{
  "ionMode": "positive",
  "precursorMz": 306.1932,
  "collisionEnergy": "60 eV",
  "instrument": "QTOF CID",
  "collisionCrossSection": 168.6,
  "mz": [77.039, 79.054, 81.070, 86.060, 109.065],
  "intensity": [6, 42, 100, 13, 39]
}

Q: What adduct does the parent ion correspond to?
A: [M+H]+
Q: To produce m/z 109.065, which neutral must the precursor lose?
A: C8H15N5O
Q: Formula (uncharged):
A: C15H23N5O2
Q: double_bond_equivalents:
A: 7
Q: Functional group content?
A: amide, lactam
Q: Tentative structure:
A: Cc1n[nH]c(CNC(=O)C2CCCCC2N2CCCC2=O)n1
Q: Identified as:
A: rac-(1R,2S)-N-[(3-methyl-1H-1,2,4-triazol-5-yl)methyl]-2-(2-oxopyrrolidin-1-yl)cyclohexane-1-carboxamide
